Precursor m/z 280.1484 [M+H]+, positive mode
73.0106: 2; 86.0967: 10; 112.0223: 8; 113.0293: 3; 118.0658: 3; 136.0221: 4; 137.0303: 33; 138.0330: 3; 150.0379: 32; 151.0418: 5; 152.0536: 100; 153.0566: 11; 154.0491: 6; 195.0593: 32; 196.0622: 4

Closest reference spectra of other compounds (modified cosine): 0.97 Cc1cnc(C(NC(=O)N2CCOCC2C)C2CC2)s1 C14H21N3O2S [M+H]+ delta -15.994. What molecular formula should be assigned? C14H21N3OS. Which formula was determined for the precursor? C14H22N3OS+. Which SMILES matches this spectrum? N(C(=O)N(C)C1CCC1)C(c1ncc(C)s1)C1CC1. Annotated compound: 3-cyclobutyl-1-[cyclopropyl(5-methyl-1,3-thiazol-2-yl)methyl]-3-methylurea. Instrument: Bruker timsTOF Pro 2. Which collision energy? 20/40/60 eV combined. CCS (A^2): 164.7.
